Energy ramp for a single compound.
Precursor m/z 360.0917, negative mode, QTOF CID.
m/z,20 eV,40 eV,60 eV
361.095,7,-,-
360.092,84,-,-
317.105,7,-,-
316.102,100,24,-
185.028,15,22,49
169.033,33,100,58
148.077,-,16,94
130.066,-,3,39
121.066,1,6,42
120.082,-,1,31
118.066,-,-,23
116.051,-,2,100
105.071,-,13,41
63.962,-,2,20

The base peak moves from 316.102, C17H18NO3S-, at the lowest energy to 116.051, C8H6N-, at the highest.
Adduct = [M-H]-
Fragments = 316.102 C17H18NO3S-, 185.028 C8H9O3S-, 169.033 C8H9O2S-, 148.077 C9H10NO-, 130.066 C9H8N-, 121.066 C8H9O-, 120.082 C8H10N-, 118.066 C8H8N-
Formula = C18H19NO5S
Smiles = Cc1cc(S(=O)(=O)N2CC(O)Cc3ccccc32)cc(C(=O)O)c1C
